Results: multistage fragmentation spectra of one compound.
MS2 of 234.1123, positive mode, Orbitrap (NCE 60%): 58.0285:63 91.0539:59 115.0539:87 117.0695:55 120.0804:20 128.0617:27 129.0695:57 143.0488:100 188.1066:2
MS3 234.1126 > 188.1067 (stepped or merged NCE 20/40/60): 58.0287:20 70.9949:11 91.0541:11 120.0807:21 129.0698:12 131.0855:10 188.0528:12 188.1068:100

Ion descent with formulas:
C13H16NO3+ -(CH2O2)-> C12H14NO+
Question: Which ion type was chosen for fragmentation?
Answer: [M+H]+
Question: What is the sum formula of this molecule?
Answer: C13H15NO3
Question: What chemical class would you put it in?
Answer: Organoheterocyclic compounds / Piperidines
Question: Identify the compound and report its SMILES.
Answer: CN1C(=O)CCC(C(=O)O)C1c1ccccc1
